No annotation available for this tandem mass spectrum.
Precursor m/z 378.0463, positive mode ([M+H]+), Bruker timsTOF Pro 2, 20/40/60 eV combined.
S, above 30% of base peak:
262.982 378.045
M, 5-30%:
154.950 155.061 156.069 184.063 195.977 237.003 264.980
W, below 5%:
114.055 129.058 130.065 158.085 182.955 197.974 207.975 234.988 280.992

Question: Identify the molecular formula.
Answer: C16H16BrN3O3
Question: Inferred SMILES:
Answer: Cc1c(C(=O)N(CC(=O)O)C2CC2)cnn1-c1cccc(Br)c1
Question: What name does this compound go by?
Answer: 2-{1-[1-(3-bromophenyl)-5-methyl-1H-pyrazol-4-yl]-N-cyclopropylformamido}acetic acid
